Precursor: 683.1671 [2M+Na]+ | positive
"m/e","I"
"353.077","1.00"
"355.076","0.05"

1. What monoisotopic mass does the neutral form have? 330.0884
2. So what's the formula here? C16H15ClN4O2
3. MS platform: Bruker timsTOF Pro 2
4. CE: 20 eV
5. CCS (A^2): 240.9
